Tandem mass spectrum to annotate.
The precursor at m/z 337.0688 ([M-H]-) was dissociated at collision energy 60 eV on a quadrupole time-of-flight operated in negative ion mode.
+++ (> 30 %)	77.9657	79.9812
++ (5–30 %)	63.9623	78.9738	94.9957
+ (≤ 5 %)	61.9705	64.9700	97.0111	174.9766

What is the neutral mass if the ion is [M-H]-? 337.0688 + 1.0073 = 338.0761 Da.
Entry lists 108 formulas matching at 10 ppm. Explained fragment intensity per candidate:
C15H18N2O3S2 +0.6 ppm, 100%
C12H19FN2O4S2 -2.8 ppm, 100%
C10H13F3N6O2S -3.6 ppm, 100%
C9H19N6O2PS2 +3.6 ppm, 100%
Tied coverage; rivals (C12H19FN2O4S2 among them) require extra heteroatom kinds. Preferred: C15H18N2O3S2, +0.6 ppm, RDBE 8.
Interpreting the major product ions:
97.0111 C5H5S-, loss of C10H12N2O3S
94.9957 C5H3S-, loss of C10H14N2O3S
79.9812 H2NO2S-, loss of C15H15NOS
78.9738 HNO2S-, loss of C15H16NOS
77.9657 NO2S-, loss of C15H17NOS
63.9623 O2S-, loss of C15H17N2OS
61.9705 NOS-, loss of C15H17NO2S
For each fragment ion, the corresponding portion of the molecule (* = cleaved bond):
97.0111 *Cc1ccc(*)s1
94.9957 *Cc1ccc(*)s1
79.9812 *S(N)(=O)=O
78.9738 *S(N)(=O)=O
Formula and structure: C15H18N2O3S2; c1cc(C)ccc1CC(=O)NCCc1ccc(S(N)(=O)=O)s1
